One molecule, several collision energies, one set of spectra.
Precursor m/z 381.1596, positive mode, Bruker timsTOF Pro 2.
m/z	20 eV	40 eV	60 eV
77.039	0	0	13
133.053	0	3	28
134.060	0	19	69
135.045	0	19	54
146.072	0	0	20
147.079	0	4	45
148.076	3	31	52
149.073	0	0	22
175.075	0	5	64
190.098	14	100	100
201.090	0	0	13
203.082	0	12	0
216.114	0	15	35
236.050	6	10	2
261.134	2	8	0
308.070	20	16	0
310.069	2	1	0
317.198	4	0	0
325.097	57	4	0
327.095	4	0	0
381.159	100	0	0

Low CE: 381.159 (C17H25N4O4S+) most intense. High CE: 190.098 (C10H12N3O+) most intense.
adduct: [M+H]+
fragments: 325.097 C13H17N4O4S+; 308.070 C13H14N3O4S+; 190.098 C10H12N3O+; 146.072 C8H8N3+; 77.039 C6H5+
formula: C17H24N4O4S
smiles: c1(-c2nnc(S(=O)(=O)C(C)C(=O)NC(C)(C)C)n2C)ccc(OC)cc1
